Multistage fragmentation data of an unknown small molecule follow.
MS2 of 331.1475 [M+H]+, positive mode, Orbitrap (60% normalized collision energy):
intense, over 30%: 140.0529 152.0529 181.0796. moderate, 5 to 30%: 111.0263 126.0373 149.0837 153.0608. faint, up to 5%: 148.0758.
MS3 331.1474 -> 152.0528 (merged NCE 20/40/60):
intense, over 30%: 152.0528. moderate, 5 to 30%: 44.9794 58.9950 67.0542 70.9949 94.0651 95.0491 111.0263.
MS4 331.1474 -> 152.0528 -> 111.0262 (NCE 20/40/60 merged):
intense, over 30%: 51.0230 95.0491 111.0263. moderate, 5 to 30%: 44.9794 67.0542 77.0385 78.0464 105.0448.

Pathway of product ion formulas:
C18H23N2O2S+ -(C10H13NO2)-> C8H10NS+ -(C2H3N)-> C6H7S+
Elemental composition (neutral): C18H22N2O2S. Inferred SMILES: Cc1cccc(OCC(=O)N(C)C2CCCc3nc(C)sc32)c1.
